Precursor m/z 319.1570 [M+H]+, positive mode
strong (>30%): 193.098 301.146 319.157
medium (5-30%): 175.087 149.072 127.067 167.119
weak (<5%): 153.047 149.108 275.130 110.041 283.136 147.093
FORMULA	C16H19FN4O2
GROUPS	amide, pyridine, pyrazole, aryl fluoride
SMILES	C1(C)Cc2c(nn(C)c2C(=O)NCc2ncccc2F)C(C)O1
INSTRUMENT	Bruker timsTOF Pro 2
COLLISION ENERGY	20 eV
CCS	176.5
